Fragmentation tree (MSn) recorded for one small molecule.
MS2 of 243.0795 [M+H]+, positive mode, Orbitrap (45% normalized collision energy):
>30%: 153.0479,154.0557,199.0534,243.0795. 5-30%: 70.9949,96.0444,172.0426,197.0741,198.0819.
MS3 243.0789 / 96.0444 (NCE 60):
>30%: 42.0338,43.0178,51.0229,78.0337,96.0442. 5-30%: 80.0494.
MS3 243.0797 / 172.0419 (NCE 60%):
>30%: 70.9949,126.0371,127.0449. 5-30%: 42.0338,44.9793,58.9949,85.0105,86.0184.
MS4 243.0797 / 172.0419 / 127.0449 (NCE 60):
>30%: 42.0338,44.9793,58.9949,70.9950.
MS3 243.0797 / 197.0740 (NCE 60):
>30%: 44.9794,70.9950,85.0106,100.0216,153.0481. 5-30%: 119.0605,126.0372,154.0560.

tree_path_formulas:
C10H15N2O3S+, minus CH2O2 gives C9H13N2OS+
{"formula": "C10H14N2O3S", "smiles": "Cc1nc(N2CCOCC2)sc1CC(=O)O"}
